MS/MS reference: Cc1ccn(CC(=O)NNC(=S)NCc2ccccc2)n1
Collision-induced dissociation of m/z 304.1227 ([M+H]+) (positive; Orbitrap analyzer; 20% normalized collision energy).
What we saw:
83.060|50.4 = C4H7N2+
91.054|42.2 = C7H7+
155.093|100.0 = C6H11N4O+
157.043|5.0
197.049|72.4 = C7H9N4OS+
204.059|75.7 = C10H10N3S+
222.070|18.5 = C10H12N3OS+
286.112|18.5 = C14H16N5S+
